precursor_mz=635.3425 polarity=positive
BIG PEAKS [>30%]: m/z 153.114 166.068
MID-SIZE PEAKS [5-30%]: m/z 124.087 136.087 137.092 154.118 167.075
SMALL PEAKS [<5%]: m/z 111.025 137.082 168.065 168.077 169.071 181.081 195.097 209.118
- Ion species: [2M+H]+
- Theoretical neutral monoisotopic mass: 317.1674
- Determine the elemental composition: C16H23N5S
- Peak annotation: 166.068 C9H12NS+, 153.114 C7H13N4+, 136.087 C7H10N3+, 124.087 C6H10N3+
- Enter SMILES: c1(CC)nc2c(s1)C(NCc1nnc3n1CCCC3)CCC2
- Molecule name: 2-ethyl-N-({5H,6H,7H,8H-[1,2,4]triazolo[4,3-a]pyridin-3-yl}methyl)-4,5,6,7-tetrahydro-1,3-benzothiazol-7-amine
- Which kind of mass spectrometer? Bruker timsTOF Pro 2
- Which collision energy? 60 eV
- Collision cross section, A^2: 246.6
